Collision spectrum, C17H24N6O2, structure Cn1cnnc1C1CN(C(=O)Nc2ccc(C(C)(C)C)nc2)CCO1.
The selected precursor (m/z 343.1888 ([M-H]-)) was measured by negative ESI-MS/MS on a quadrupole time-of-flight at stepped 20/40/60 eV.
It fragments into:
- Big peaks, > 30 %: 84.0454 / 149.1086 / 167.0940 / 343.1895
- Mid-size peaks, 5–30 %: 82.0415 / 96.0567 / 124.0516 / 137.0835
- Small peaks, ≤ 5 %: 66.0345 / 81.0335
CCS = 193.8
